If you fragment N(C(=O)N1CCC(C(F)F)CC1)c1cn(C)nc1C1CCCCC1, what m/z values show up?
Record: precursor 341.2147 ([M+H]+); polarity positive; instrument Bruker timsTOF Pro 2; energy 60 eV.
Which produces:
Big peaks: 124.0515 [C5H6N3O+],206.1295 [C11H16N3O+]. Mid-size peaks: 81.0452 [C4H5N2+],83.0859 [C6H11+],136.0514 [C6H6N3O+],136.0945 [C6H12F2N+]. Small peaks: 79.0546 [C6H7+],82.0530 [C4H6N2+],96.0560 [C4H6N3+],97.0403 [C4H5N2O+].
CCS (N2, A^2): 188.8
